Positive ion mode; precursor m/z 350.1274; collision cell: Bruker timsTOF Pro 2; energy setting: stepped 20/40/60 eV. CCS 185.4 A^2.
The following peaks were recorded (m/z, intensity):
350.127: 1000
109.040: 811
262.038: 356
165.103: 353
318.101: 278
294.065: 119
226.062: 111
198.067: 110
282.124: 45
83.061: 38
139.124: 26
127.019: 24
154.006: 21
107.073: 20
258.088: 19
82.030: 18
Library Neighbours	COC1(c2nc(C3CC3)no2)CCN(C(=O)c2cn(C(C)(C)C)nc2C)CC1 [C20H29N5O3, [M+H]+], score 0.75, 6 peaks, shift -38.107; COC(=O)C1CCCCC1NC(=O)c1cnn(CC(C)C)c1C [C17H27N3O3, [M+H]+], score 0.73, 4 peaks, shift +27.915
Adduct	[M+H]+
Neutral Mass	349.1193
Formula	C17H20ClN3O3
Rdbe	9
Smiles	COC(=O)c1cccc(NC(=O)c2cnn(CC(C)C)c2C)c1Cl
Name	methyl 2-chloro-3-[5-methyl-1-(2-methylpropyl)-1H-pyrazole-4-amido]benzoate
